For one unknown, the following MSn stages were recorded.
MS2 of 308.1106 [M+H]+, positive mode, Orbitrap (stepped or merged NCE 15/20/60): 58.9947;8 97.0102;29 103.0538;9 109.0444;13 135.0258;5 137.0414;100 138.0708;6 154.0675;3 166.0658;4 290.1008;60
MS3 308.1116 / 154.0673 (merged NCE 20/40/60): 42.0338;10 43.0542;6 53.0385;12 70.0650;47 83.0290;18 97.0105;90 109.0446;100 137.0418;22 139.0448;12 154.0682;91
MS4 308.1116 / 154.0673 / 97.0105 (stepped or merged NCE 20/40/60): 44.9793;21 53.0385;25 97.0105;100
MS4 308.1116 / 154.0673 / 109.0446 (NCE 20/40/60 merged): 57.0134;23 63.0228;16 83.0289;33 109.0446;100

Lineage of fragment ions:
C16H19FNO2S+, minus C8H10OS gives C8H9FNO+, minus CH3NO gives C7H6F+
Formula	C16H18FNO2S
Smiles	CC(O)(CNC(=O)Cc1ccc(F)cc1)Cc1ccsc1
